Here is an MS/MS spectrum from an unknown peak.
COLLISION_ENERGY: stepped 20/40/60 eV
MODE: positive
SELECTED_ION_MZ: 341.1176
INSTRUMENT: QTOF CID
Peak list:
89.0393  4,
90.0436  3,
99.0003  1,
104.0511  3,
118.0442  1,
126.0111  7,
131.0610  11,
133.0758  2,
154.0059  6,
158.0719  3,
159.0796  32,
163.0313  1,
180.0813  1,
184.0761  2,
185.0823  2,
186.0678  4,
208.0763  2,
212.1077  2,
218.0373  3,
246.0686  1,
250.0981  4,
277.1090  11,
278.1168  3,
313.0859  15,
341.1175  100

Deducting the [M+H]+ adduct from the precursor gives 341.1176 - 1.0073 = 340.1103 Da.
Accurate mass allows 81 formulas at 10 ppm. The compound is C18H17ClN4O (+3.6 ppm, 12 rings plus double bonds).
With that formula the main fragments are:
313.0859 C16H14ClN4O+, loss of ethylene (C2H4)
277.1090 C16H13N4O+, loss of C2H5Cl
158.0719 C9H8N3+, loss of C9H10ClNO
154.0059 C7H5ClNO+, loss of C11H13N3
126.0111 C6H5ClN+, loss of C12H13N3O
104.0511 C7H6N+, loss of C11H12ClN3O
89.0393 C7H5+, loss of C11H13ClN4O
Interpreted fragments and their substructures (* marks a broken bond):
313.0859 *N(C(=O)c1ccc(-n2cncn2)c(C)c1)c1ccccc1Cl
277.1090 *c1ccccc1N(*)C(=O)c1ccc(-n2cncn2)c(C)c1
158.0719 *c1ccc(-n2cncn2)c(C)c1
154.0059 *C(=O)N(*)c1ccccc1Cl
Record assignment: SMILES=CCN(C(=O)c1ccc(-n2cncn2)c(C)c1)c1ccccc1Cl; formula=C18H17ClN4O
